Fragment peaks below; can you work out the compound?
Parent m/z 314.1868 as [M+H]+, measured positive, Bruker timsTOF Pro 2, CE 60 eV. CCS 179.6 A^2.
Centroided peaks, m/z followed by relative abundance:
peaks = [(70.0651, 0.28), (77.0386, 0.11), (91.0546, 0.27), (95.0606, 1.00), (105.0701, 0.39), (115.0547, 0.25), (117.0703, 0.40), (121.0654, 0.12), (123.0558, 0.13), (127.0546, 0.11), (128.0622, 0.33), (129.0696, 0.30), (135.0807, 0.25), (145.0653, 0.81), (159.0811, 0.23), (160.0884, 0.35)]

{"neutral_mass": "313.1790", "precursor_ion": "C18H24N3O2+", "fragments": "145.0653 C10H9O+; 117.0703 C9H9+; 95.0606 C5H7N2+", "diagnostic_ions": "91.0546 = benzyl/tropylium; 70.0651 = pyrrolinium (proline/pyrrolidine immonium)", "formula": "C18H23N3O2", "rdbe": "9", "groups": "amide; methoxy; benzene ring; pyrrolidine; pyrazole", "smiles": "COc1ccc(C2CCCN2C(=O)Cc2cnn(C)c2)cc1C"}
